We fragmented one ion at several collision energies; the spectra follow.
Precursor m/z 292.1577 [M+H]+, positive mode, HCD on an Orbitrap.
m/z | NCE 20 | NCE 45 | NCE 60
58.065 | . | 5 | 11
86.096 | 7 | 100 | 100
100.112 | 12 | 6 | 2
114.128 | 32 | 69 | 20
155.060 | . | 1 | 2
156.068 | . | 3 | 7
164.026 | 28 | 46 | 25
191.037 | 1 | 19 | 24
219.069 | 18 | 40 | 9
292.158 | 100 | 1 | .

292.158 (C16H23ClN3+) is most intense at low collision energy but is overtaken by 86.096 (C5H12N+) at high collision energy.
FRAGMENTS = 219.069 C12H12ClN2+; 191.037 C10H8ClN2+; 164.026 C9H7ClN+; 114.128 C7H16N+; 100.112 C6H14N+; 86.096 C5H12N+; 58.065 C3H8N+
FORMULA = C16H22ClN3
SMILES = CCN(CC)CCCNc1ccnc2cc(Cl)ccc12
NAME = AQ-13 free base
